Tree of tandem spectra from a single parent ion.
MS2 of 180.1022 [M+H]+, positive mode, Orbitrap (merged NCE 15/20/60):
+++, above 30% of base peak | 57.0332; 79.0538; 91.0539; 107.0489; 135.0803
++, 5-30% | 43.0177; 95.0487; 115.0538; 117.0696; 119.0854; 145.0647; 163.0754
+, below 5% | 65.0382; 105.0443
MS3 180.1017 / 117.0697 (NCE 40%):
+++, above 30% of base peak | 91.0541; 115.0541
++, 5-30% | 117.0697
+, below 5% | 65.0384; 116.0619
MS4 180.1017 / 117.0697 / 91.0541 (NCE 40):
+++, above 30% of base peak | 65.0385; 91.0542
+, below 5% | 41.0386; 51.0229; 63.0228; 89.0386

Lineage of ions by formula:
C10H14NO2+, minus CH5NO2 gives C9H9+, minus C2H2 gives C7H7+
FORMULA	C10H13NO2
CLASS	Carboxylic acids and derivatives
NAME	2-amino-2-phenylbutanoic acid
SMILES	CCC(N)(C(=O)O)c1ccccc1
